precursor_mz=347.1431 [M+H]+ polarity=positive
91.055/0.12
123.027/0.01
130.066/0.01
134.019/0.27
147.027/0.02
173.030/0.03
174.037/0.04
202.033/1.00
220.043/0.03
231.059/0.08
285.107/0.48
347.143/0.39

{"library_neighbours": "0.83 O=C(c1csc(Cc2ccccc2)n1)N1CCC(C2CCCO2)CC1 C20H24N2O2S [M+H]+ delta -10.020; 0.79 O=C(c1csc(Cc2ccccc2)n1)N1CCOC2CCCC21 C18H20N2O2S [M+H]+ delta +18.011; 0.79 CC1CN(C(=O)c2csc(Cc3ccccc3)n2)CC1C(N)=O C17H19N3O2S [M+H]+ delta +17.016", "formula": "C18H22N2O3S", "precursor_ion": "C18H23N2O3S+", "smiles": "C(=O)(c1csc(Cc2ccccc2)n1)N1CCC(OCCO)CC1", "name": "2-{[1-(2-benzyl-1,3-thiazole-4-carbonyl)piperidin-4-yl]oxy}ethan-1-ol", "instrument": "Bruker timsTOF Pro 2", "collision_energy": "20/40/60 eV combined", "ccs": "177.0"}
